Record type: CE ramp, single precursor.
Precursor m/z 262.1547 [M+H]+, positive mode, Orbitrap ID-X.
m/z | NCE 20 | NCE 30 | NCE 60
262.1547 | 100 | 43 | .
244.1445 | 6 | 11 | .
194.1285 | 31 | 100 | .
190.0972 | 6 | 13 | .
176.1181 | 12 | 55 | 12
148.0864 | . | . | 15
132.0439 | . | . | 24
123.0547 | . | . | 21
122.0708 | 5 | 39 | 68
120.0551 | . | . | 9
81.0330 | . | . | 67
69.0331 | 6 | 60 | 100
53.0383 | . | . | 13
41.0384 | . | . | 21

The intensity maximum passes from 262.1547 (C14H20N3O2+) at low energy to 69.0331 (C4H5O+) at high energy.
1. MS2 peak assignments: 244.1445 C14H18N3O+, 194.1285 C10H16N3O+, 190.0972 C10H12N3O+, 176.1181 C10H14N3+, 148.0864 C8H10N3+, 132.0439 C8H6NO+, 123.0547 C6H7N2O+, 122.0708 C6H8N3+
2. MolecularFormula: C14H19N3O2
3. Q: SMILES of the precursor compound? O=C(Nc1cccnc1N1CCC(O)CC1)C1CC1
